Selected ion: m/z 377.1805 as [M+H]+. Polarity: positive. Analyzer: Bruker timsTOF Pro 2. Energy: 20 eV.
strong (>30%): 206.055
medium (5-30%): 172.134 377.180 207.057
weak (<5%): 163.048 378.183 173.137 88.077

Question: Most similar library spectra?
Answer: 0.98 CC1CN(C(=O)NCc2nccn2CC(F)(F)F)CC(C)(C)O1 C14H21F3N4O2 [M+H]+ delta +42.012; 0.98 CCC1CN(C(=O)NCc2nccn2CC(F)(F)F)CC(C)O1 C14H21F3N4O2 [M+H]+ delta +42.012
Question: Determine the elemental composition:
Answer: C16H23F3N4O3
Question: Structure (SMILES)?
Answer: CC1CN(C(=O)NCc2nccn2CC(F)(F)F)CC2(CCOC2C)O1
